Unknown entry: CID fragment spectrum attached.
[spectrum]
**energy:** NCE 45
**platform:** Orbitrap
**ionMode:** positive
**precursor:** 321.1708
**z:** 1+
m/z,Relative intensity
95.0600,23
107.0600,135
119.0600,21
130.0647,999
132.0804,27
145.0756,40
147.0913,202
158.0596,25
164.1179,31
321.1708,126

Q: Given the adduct [M+H]+, what is the neutral mass? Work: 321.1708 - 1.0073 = 320.1635 Da.
Mass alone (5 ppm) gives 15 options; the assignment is C19H20N4O, error -0.6 ppm, RDBE 12.
Breaking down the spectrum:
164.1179 C9H14N3+, loss of C10H7NO
147.0913 C9H11N2+, loss of C10H10N2O
145.0756 C9H9N2+, loss of C10H12N2O
130.0647 C9H8N+, loss of C10H13N3O
107.0600 C6H7N2+, loss of C13H14N2O
Possible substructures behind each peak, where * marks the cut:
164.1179 *NC1CCN(c2ccccn2)C1
147.0913 *C1CCN(c2ccccn2)C1
145.0756 *C1CCN(c2ccccn2)C1
130.0647 *Cn1ccc2ccccc21
Our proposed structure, O=C(Cn1ccc2ccccc21)NC1CCN(c2ccccn2)C1, matches the formula C19H20N4O.
